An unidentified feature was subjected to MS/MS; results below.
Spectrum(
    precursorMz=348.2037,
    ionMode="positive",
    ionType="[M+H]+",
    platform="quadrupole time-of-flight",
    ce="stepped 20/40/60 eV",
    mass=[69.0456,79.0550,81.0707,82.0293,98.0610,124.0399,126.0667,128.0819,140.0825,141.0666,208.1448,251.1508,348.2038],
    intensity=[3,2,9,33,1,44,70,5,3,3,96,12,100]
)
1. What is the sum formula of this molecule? C17H25N5O3
2. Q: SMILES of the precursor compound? Cc1noc(C)c1C(=O)NC1CCCCC1Cc1nn(C)c(=O)n1C
